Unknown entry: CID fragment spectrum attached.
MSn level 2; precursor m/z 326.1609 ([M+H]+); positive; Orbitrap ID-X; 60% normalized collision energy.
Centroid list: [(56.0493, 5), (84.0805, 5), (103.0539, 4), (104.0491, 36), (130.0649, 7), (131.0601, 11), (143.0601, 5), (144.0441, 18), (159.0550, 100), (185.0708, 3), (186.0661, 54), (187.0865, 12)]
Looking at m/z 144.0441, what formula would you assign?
C9H6NO+
Name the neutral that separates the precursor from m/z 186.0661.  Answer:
C7H12N2O
Which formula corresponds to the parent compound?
C17H19N5O2
Double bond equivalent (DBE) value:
11
Q: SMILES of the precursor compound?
Cc1ccc(-n2cnnc2)c(C(=O)N2CCN(C3CC3)C(=O)C2)c1
